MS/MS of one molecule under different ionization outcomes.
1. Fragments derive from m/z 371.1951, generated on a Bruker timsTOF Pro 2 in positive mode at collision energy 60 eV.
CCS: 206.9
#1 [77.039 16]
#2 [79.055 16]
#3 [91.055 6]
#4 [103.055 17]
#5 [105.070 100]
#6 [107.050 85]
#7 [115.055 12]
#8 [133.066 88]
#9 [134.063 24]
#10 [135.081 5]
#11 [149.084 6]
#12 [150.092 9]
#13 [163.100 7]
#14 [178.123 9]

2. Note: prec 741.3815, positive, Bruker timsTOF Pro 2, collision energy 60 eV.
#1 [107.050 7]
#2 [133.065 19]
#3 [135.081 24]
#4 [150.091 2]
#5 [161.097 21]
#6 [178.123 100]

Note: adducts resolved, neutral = 370.1878 from 371.1951 as [M+H]+, 370.1871 from 741.3815 as [2M+H]+.
1. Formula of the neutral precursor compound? C19H25F3N2O2
2. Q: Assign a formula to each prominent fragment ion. from the [2M+H]+ precursor, 178.123 C11H16NO+; 135.081 C9H11O+; 133.065 C9H9O+; 107.050 C7H7O+
3. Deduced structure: CCOc1ccc(C2CC2NC(=O)NC2CCC(C(F)(F)F)CC2)cc1
